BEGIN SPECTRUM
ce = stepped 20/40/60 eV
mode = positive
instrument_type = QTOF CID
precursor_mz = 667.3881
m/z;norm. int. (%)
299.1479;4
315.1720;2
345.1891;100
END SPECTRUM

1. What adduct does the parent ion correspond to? [2M+Na]+
2. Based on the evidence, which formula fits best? C16H26N4O3
3. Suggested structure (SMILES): CCOC(=O)c1[nH]c(C2CCN(C(=O)CN(C)C)CC2)nc1C
4. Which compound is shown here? ethyl 2-{1-[2-(dimethylamino)acetyl]piperidin-4-yl}-4-methyl-1H-imidazole-5-carboxylate
